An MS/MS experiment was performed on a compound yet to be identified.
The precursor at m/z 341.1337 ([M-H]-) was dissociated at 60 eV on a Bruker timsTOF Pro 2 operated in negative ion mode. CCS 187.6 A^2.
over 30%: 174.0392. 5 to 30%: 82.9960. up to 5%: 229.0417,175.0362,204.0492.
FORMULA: C19H22N2O2S
SMILES: Cc1nc(-c2cccs2)ccc1C(=O)NCC(O)(C1CC1)C1CC1
